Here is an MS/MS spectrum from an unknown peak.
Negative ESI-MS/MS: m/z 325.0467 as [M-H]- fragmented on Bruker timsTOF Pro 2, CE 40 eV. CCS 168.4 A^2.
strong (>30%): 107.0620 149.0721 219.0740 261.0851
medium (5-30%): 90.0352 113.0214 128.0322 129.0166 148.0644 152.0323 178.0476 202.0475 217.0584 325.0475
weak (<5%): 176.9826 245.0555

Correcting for [M-H]-, the parent compound comes out at 325.0467 + 1.0073 = 326.0540 Da.
Accurate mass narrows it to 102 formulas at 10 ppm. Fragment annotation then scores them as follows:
C15H16FO3PS -0.6 ppm, 98%
C14H12F2N2O3S +0.9 ppm, 100%
C11H13F3N2O4S -2.6 ppm, 100%
C10H16F5O2PS +3.4 ppm, 98%
C14H12F2N2O3S and C11H13F3N2O4S tie on the fragments. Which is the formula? C14H12F2N2O3S (+0.9 ppm, RDBE 9).
Annotated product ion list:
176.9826 C6H3F2O2S-, loss of C8H8N2O
149.0721 C8H9N2O-, loss of C6H2F2O2S
148.0644 C8H8N2O-, loss of C6H3F2O2S
113.0214 C6H3F2-, loss of C8H8N2O3S
107.0620 C6H7N2-, loss of C8H4F2O3S
90.0352 C6H4N-, loss of C8H7F2NO3S
Likely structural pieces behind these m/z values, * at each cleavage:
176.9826 *S(=O)(=O)c1cc(F)cc(F)c1
149.0721 *Nc1cccc(NC(C)=O)c1
148.0644 *Nc1cccc(NC(C)=O)c1
113.0214 *c1cc(F)cc(F)c1
Spectrum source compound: CC(=O)Nc1cccc(NS(=O)(=O)c2cc(F)cc(F)c2)c1, C14H12F2N2O3S.
